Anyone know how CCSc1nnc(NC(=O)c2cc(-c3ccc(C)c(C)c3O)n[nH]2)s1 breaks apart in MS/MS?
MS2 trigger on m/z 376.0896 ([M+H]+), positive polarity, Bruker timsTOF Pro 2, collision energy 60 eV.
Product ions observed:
Less abundant (5-30%) | 115.055 132.082 133.065 144.059 159.083
Abundant (30-100%) | 160.077 172.062 215.082
Ion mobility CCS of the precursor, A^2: 193.7
